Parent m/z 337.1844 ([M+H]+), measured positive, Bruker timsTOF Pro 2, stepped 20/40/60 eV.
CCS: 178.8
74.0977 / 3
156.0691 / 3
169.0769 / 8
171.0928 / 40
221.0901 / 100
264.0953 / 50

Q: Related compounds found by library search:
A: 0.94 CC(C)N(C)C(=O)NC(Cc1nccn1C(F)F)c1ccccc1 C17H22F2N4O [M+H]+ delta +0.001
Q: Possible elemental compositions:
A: C12H20N10O2 (+0.2 ppm), C17H22F2N4O (+2.8 ppm), C20H21FN4 (+6.2 ppm); 29 CHNOPSFCl formulas within 10 ppm
Q: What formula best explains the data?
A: C17H22F2N4O
Q: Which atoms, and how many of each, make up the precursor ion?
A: C17H23F2N4O+
Q: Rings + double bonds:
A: 8
Q: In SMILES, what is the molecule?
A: CCN(CC)C(=O)NC(Cc1nccn1C(F)F)c1ccccc1
Q: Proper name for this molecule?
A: 1-{2-[1-(difluoromethyl)-1H-imidazol-2-yl]-1-phenylethyl}-3,3-diethylurea
